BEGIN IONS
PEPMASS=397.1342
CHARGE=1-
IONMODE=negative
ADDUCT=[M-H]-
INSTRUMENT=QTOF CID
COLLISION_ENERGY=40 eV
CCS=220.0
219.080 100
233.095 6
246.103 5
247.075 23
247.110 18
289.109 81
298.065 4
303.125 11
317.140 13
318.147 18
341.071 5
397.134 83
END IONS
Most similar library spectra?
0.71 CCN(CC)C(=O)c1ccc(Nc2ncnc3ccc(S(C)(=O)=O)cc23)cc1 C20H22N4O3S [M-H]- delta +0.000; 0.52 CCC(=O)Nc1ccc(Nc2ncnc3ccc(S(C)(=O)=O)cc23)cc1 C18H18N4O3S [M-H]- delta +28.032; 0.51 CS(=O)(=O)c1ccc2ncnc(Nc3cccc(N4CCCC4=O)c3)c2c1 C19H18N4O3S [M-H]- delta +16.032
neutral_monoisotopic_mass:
398.1413
Which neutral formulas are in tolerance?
C20H22N4O3S (+0.5 ppm), C11H26Cl2F2N6O3 (+0.8 ppm), C13H23FN4O9 (-8.6 ppm); 148 CHNOPSFCl formulas within 10 ppm
Give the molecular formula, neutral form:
C20H22N4O3S
Label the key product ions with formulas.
341.071 C16H13N4O3S-, 318.147 C19H18N4O-, 317.140 C19H17N4O-, 303.125 C18H15N4O-, 298.065 C15H12N3O2S-, 289.109 C17H13N4O-
Functional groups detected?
amide; sulfone; aniline nitrogen; benzene ring; pyrimidine
Proposed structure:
CCC(C)NC(=O)c1ccc(Nc2ncnc3ccc(S(C)(=O)=O)cc23)cc1
